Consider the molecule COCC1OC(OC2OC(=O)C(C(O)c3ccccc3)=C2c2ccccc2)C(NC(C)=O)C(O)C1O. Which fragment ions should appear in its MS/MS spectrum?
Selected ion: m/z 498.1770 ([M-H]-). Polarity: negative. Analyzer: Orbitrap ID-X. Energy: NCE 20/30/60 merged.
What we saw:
263.070 [100]
235.076 [10]
207.081 [11]
191.086 [19]
179.086 [23]
101.039 [14]
100.040 [57]
59.013 [5]
